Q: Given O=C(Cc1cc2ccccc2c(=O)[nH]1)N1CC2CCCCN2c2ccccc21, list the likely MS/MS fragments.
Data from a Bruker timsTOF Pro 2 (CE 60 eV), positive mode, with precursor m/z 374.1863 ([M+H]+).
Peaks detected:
strong [above 30% of base peak] | 131.050 / 132.069 / 158.061
medium [5-30%] | 77.039 / 103.055 / 119.061 / 130.066 / 159.092 / 187.124 / 188.131 / 189.140
weak [below 5%] | 144.081 / 145.077 / 146.084 / 147.092 / 160.108 / 215.119
